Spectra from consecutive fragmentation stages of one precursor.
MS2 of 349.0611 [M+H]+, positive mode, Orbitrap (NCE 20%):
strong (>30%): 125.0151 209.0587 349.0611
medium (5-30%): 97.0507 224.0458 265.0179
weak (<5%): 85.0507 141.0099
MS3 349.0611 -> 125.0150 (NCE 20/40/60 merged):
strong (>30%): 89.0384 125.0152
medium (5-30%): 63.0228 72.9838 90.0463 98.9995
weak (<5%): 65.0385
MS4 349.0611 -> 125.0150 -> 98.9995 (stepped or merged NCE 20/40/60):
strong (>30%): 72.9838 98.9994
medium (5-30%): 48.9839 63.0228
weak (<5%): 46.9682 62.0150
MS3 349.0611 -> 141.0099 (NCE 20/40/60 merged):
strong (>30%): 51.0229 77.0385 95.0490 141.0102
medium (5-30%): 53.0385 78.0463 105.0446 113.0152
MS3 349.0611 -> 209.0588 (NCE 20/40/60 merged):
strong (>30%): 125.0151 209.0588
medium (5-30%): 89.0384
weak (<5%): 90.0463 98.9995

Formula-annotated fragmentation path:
C16H15Cl2N4O+ -(C9H9ClN4O)-> C7H6Cl+ -(C2H2)-> C5H4Cl+
C16H15Cl2N4O+ -(C9H9ClN4)-> C7H6ClO+
C16H15Cl2N4O+ -(C7H5ClO)-> C9H10ClN4+
Determine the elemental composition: C16H14Cl2N4O. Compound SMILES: O(Cc1ccccc1Cl)c1ccc(Cl)cc1CNc1ncn[nH]1.
